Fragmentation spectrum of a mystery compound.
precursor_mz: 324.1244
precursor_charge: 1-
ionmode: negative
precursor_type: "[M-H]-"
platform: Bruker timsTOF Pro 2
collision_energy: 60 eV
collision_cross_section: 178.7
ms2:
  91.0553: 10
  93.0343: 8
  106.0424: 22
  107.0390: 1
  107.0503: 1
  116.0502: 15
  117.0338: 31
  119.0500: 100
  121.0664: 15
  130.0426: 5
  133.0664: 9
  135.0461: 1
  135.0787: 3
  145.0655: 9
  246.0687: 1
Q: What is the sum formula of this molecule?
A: C19H19NO4
Q: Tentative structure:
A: CC(NC(=O)Cc1cccc(C(=O)O)c1)C1COc2ccccc21
